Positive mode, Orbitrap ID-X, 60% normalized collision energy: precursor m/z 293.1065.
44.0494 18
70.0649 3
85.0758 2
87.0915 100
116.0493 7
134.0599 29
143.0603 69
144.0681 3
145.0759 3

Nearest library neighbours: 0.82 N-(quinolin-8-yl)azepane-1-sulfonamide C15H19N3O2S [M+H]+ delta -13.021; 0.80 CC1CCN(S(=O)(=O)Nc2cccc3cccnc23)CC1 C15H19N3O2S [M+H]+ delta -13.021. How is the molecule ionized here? [M+H]+. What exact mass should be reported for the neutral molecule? 292.0994. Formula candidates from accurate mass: C13H16N4O2S (-0.6 ppm), C12H18ClFN2O3 (+0.8 ppm), C7H19Cl2FN6O (+3.7 ppm), C12H20O6S (+4.0 ppm); 21 CHNOPSFCl formulas within 5 ppm. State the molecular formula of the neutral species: C13H16N4O2S. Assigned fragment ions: 145.0759 C9H9N2+, 144.0681 C9H8N2+, 143.0603 C9H7N2+, 87.0915 C4H11N2+, 44.0494 C2H6N+. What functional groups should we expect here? secondary amine, aniline nitrogen, sulfonamide, benzene ring, pyridine, piperazine. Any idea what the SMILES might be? O=S(=O)(Nc1cccc2cccnc12)N1CCNCC1.
